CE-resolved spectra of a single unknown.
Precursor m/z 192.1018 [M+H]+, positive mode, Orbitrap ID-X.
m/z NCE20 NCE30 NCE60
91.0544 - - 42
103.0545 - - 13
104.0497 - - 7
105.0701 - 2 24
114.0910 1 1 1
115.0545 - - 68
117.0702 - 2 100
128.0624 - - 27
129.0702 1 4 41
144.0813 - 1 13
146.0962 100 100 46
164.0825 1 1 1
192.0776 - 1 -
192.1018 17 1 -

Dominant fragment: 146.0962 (C10H12N+) at low energy, 117.0702 (C9H9+) at high energy.
{"fragments": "146.0962 C10H12N+; 144.0813 C10H10N+; 129.0702 C10H9+; 128.0624 C10H8+; 117.0702 C9H9+; 115.0545 C9H7+; 105.0701 C8H9+; 103.0545 C8H7+", "formula": "C11H13NO2", "smiles": "O=C(O)C1NCCC1c1ccccc1"}
